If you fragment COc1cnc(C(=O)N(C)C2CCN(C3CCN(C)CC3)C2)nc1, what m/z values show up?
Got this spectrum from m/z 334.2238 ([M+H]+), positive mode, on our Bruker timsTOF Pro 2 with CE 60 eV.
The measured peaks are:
70.0654 : 16 C4H8N+
82.0658 : 5 C5H8N+
83.0734 : 6 C5H9N+
96.0814 : 24 C6H10N+
98.0970 : 100 C6H12N+
109.0411 : 10 C5H5N2O+
137.0357 : 4 C6H5N2O2+
